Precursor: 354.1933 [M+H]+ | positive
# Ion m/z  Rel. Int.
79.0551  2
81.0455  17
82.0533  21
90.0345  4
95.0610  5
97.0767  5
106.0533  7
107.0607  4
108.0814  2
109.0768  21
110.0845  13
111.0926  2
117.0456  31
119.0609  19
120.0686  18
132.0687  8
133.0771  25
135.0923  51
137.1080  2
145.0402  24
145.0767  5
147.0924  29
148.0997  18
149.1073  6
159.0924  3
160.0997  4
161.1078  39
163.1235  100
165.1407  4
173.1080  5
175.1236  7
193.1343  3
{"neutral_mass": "353.1852", "candidate_formulas": "C19H23N5O2 (+2.4 ppm), C15H29ClFN3O3 (-6.0 ppm), C13H28ClN5O4 (+8.6 ppm), C12H28N5O5P (+9.1 ppm); 33 CHNOPSFCl formulas within 10 ppm", "formula": "C19H23N5O2", "precursor_ion": "C19H24N5O2+", "fragments": "163.1235 C10H15N2+, 161.1078 C10H13N2+, 135.0923 C8H11N2+", "smiles": "CCn1ccnc1C(NC(=O)c1ccc2nccn2c1)C1CCOCC1", "instrument": "Bruker timsTOF Pro 2", "collision_energy": "60 eV", "ccs": "191.9"}
